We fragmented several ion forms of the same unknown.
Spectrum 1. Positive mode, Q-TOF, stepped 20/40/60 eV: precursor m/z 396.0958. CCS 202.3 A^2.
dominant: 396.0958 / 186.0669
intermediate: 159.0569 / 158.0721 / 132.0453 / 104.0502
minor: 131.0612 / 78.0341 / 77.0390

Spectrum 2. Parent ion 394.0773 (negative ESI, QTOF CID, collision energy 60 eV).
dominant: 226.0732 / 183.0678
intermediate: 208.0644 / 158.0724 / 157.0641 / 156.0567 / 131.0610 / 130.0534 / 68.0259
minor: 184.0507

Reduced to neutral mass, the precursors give 395.0885 from 396.0958 as [M+H]+; 395.0846 from 394.0773 as [M-H]-.
Assigned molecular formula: C19H17N5OS2
Exercise: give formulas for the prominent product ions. from the [M-H]- precursor, 184.0507 C10H6N3O-; 183.0678 C10H7N4-; 158.0724 C9H8N3-; 156.0567 C9H6N3-; 68.0259 C2H2N3-
2D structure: Cc1ccc(-c2nc(NC(=O)c3ccc(-n4cncn4)cc3C)sc2C)s1
Structure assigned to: 2-methyl-N-[5-methyl-4-(5-methylthiophen-2-yl)-1,3-thiazol-2-yl]-4-(1H-1,2,4-triazol-1-yl)benzamide
